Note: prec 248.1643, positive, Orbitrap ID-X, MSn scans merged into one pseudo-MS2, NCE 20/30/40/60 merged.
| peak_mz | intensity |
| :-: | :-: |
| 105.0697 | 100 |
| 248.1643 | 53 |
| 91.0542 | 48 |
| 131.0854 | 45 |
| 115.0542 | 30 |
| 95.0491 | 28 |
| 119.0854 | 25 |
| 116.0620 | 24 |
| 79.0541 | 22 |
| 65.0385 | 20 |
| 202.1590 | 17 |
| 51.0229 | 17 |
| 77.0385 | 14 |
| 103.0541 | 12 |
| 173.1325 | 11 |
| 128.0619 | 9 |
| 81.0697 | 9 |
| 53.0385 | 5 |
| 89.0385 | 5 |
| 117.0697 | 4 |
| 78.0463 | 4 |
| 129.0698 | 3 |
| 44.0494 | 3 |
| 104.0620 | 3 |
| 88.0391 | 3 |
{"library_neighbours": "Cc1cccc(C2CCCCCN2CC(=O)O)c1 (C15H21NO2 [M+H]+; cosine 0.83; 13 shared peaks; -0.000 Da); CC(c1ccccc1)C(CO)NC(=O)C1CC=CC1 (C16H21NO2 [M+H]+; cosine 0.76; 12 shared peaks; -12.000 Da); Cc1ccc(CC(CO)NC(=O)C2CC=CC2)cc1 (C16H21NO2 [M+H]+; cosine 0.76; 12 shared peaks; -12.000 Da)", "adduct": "[M+H]+", "neutral_mass": "247.1572", "formula": "C15H21NO2", "fragments": "131.0854 C10H11+; 119.0854 C9H11+; 115.0542 C9H7+; 105.0697 C8H9+; 91.0542 C7H7+", "diagnostic_ions": "91.0542 = benzyl/tropylium, 77.0385 = phenyl", "smiles": "Cc1ccc(C2C(C)CCCN2CC(=O)O)cc1"}
